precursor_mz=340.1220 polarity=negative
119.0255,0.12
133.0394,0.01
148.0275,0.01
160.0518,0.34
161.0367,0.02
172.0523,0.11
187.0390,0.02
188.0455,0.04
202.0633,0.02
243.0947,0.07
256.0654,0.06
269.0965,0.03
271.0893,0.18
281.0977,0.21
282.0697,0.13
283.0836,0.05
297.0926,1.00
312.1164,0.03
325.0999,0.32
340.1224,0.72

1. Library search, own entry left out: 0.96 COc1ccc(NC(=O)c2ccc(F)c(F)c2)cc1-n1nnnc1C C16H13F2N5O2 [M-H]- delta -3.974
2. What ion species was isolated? [M-H]-
3. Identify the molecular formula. C17H16FN5O2
4. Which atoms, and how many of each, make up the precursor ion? C17H15FN5O2-
5. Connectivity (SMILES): COc1ccc(NC(=O)c2ccc(C)c(F)c2)cc1-n1nnnc1C
6. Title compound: 3-fluoro-N-[4-methoxy-3-(5-methyl-1H-1,2,3,4-tetrazol-1-yl)phenyl]-4-methylbenzamide
7. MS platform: Bruker timsTOF Pro 2
8. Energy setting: 20 eV
9. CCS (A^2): 184.7
